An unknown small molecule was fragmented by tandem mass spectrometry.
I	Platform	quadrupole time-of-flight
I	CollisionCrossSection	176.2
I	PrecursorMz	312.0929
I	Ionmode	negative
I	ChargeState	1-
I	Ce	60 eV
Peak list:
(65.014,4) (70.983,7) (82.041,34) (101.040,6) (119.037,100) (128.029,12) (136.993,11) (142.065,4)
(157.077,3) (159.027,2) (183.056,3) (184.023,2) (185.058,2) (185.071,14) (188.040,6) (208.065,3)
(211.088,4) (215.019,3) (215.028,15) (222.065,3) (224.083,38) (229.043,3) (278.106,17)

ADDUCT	[M-H]-
NEUTRAL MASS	313.0997
PRECURSOR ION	C15H14N5OS-
FRAGMENTS	215.028 C11H7N2OS-; 208.065 C8H10N5S-; 188.040 C10H8N2S-; 185.071 C11H9N2O-; 183.056 C11H7N2O-; 128.029 C4H6N3S-; 82.041 C3H4N3-; 65.014 C3HN2-
FORMULA	C15H15N5OS
RDBE	11
GROUPS	thioether, benzene ring, pyrimidine
SMILES	Cc1c(-c2ccccc2)[nH]c(SCc2ncnn2C)nc1=O
NAME	5-methyl-2-{[(1-methyl-1H-1,2,4-triazol-5-yl)methyl]sulfanyl}-6-phenyl-1,4-dihydropyrimidin-4-one
